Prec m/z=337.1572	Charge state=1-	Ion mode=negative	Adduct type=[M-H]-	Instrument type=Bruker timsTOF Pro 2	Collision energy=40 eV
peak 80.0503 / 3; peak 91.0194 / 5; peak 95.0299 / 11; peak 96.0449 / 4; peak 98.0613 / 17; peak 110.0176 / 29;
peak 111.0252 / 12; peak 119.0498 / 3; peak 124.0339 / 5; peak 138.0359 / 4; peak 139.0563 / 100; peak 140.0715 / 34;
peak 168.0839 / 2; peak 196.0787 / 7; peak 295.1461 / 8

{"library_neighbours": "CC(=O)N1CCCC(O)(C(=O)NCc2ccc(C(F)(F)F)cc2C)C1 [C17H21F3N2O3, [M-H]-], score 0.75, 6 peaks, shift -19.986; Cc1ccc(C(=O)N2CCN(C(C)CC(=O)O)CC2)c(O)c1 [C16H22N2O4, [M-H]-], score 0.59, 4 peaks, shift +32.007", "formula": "C17H23FN2O4", "fragments": "140.0715 C7H10NO2-, 139.0563 C8H8FO-, 110.0176 C6H3FO-", "smiles": "CCOc1ccc(CNC(=O)C2(O)CCCN(C(C)=O)C2)cc1F"}
